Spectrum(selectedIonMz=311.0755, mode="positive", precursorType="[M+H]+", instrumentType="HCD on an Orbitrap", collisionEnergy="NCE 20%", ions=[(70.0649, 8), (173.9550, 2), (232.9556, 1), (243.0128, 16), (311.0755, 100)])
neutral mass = 310.0681
formula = C14H19BrN2O
precursor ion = C14H20BrN2O+
diagnostic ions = 70.0649 = pyrrolinium (proline/pyrrolidine immonium)
smiles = Brc1cnccc1OC1CCN(C2CCCC2)C1
